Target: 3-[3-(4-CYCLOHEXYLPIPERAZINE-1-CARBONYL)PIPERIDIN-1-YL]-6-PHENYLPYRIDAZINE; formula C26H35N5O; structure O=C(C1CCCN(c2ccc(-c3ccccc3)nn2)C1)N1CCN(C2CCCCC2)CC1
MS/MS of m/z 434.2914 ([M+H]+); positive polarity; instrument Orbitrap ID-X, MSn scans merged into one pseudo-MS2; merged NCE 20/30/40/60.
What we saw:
# high, over 30%
266.1289 [C16H16N3O+]	434.2919 [C26H36N5O+]
# mid, 5 to 30%
173.0709 [C10H9N2O+]	67.0541 [C5H7+]	94.0650 [C6H8N+]	238.1338 [C15H16N3+]	53.0385 [C4H5+]	42.0338 [C2H4N+]
